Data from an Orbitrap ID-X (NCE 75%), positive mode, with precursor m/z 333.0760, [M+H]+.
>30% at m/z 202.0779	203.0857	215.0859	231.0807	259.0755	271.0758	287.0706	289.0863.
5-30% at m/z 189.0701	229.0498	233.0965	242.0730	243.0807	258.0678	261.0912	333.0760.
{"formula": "C20H12O5", "smiles": "O=C1OC2(c3ccc(O)cc3Oc3cc(O)ccc32)c2ccccc21", "name": "fluorescein"}
